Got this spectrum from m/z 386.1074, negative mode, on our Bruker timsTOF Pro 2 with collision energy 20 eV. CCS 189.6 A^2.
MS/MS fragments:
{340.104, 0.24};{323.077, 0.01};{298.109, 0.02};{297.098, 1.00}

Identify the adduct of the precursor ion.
[M+HCOO]-
Which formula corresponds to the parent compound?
C14H14F3N5O2
Major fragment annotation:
340.104 C14H13F3N5O2-, 297.098 C13H12F3N4O-
Structure, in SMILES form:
NC(=O)NCC(=O)NCc1ccc(-n2ccc(C(F)(F)F)n2)cc1
